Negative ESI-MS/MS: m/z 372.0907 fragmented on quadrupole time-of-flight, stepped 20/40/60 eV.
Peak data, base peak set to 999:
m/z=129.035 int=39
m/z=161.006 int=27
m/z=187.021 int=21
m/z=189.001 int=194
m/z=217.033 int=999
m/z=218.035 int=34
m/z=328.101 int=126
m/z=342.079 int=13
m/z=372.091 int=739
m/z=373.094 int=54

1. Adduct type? [M-H]-
2. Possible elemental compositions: C19H19NO5S (-1.1 ppm), C15H20F5NS2 (+6.0 ppm), C11H24ClN5O3S2 (-7.9 ppm); 118 CHNOPSFCl formulas within 10 ppm
3. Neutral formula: C19H19NO5S
4. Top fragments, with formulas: 328.101 C18H18NO3S-, 217.033 C12H9O2S-, 189.001 C10H5O2S-
5. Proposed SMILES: c1c(-c2ccc(C(=O)N3CCC(C)(C(=O)O)C3)s2)ccc2c1OCCO2
6. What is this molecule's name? 1-[5-(2,3-dihydro-1,4-benzodioxin-6-yl)thiophene-2-carbonyl]-3-methylpyrrolidine-3-carboxylic acid
